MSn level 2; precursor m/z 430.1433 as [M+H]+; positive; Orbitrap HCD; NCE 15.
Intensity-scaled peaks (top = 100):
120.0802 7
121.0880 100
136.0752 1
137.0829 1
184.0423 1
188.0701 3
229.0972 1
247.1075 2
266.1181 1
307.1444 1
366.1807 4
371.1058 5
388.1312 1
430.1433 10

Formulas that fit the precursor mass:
C21H23N3O5S (+0.4 ppm), C29H19NO3 (-1.1 ppm), C13H27N5O7S2 (+1.9 ppm), C12H22F3N9OS2 (+4.5 ppm); 100 CHNOPSFCl formulas within 5 ppm
What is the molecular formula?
C21H23N3O5S
RDB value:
12
Top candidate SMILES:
COc1ccc(-c2c(C)noc2NC(C)=O)cc1S(=O)(=O)N(C)c1ccc(C)cc1
Compound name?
N-(4-{4-METHOXY-3-[METHYL(4-METHYLPHENYL)SULFAMOYL]PHENYL}-3-METHYL-1,2-OXAZOL-5-YL)ACETAMIDE
